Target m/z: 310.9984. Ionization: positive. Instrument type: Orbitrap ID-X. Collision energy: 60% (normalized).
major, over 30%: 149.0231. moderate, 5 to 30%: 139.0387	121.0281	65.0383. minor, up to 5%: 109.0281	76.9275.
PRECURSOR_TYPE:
[M+H]+
What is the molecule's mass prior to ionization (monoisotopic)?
309.9912
Can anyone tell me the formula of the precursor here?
C13H9Cl2N2O3+
What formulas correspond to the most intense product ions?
149.0231 C8H5O3+; 121.0281 C7H5O2+; 65.0383 C5H5+
What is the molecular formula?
C13H8Cl2N2O3
Sum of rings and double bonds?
10
Functional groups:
amide; benzene ring; pyridine; aryl chloride
Proposed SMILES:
O=C(Nc1ncc(Cl)cc1Cl)c1ccc2c(c1)OCO2
